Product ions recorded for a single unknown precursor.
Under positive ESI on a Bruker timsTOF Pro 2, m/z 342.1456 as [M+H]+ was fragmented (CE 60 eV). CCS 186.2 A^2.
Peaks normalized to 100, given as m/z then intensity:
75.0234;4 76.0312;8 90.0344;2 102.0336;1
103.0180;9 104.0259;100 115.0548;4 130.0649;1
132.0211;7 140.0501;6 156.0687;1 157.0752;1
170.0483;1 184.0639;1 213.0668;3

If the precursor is [M+H]+, then M = 342.1456 - 1.0073 = 341.1383 Da.
Mass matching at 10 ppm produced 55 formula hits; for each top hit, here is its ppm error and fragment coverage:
C11H19N9O2S +0.2 ppm, 100%
C15H20FN3O5 -1.1 ppm, 100%
C18H19N3O4 +2.2 ppm, 100%
C16H16FN7O -5.0 ppm, 100%
Fragment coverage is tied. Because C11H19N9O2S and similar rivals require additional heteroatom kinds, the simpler C18H19N3O4 is chosen (+2.2 ppm; RDBE 11).
Key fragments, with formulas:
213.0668 C12H9N2O2+, loss of C6H11NO2
140.0501 C10H6N+, loss of C8H14N2O4
103.0180 C7H3O+, loss of C11H17N3O3
76.0312 C6H4+, loss of C12H16N3O4
75.0234 C6H3+, loss of C12H17N3O4
Structural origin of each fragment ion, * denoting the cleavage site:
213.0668 *C(=O)c1ccc(-c2nc(C3CC3)no2)cc1
103.0180 *C(=O)c1ccc(*)cc1
76.0312 *c1ccc(*)cc1
75.0234 *c1ccc(*)cc1
Answer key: 1-[4-(3-cyclopropyl-1,2,4-oxadiazol-5-yl)benzoyl]piperidine-3-carboxylic acid (C18H19N3O4); SMILES O=C(O)C1CCCN(C(=O)c2ccc(-c3nc(C4CC4)no3)cc2)C1
Stereochemistry: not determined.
